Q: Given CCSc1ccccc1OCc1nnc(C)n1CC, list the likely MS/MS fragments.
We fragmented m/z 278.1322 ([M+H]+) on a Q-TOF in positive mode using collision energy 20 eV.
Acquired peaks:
FAINT | 200.120 / 249.094
MODERATE | 97.064 / 217.122
INTENSE | 124.087 / 125.095 / 278.133
CCS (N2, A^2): 163.5
